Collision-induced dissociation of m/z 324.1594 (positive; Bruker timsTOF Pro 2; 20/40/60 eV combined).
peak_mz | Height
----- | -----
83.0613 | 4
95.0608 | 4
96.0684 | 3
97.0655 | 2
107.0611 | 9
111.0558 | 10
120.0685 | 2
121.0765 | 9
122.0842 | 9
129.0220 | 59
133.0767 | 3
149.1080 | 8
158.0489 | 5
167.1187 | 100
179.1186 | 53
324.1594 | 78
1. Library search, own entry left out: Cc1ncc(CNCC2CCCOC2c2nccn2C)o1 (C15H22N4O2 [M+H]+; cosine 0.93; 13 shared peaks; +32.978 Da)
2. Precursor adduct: [M+H]+
3. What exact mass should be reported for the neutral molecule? 323.1513
4. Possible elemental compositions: C8H21F4N7S (+1.8 ppm), C15H22ClN5O (+2.6 ppm), C8H18F5N7O (+8.7 ppm); 34 CHNOPSFCl formulas within 10 ppm
5. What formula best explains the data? C15H22ClN5O
6. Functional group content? secondary amine; imidazole; pyrazole; aryl chloride
7. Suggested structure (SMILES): Cn1cc(Cl)c(CNCC2CCCOC2c2nccn2C)n1
